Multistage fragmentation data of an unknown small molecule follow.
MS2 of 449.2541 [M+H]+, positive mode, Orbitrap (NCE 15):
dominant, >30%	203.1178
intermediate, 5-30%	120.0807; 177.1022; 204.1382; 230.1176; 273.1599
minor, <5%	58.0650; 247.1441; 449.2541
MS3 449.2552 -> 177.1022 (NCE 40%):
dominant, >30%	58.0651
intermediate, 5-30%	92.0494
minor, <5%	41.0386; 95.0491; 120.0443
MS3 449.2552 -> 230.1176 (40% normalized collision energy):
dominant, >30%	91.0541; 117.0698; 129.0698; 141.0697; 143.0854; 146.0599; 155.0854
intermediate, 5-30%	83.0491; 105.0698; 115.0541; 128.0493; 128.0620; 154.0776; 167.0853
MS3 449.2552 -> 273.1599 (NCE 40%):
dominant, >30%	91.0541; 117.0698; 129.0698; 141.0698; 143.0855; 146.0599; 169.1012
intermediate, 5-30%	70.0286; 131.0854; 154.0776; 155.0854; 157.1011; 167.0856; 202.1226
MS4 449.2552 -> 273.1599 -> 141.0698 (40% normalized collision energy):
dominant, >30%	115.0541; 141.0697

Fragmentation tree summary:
C26H33N4O3+ -(C16H20N2O2)-> C10H13N2O+
C26H33N4O3+ -(C12H17N3O)-> C14H16NO2+
C26H33N4O3+ -(C10H12N2O)-> C16H21N2O2+ -(C5H12N2O2)-> C11H9+
Formula: C26H32N4O3
Smiles: CC(NC(=O)N1CC(c2ccccc2)C2COCCC21)c1ccc(NC(=O)NC2CC2)cc1
